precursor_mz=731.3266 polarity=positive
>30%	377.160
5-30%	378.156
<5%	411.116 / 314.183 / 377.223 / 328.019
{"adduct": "[2M+Na]+", "formula": "C19H22N4O3", "precursor_ion": "C38H44N8NaO6+", "instrument": "Bruker timsTOF Pro 2", "collision_energy": "20/40/60 eV combined"}
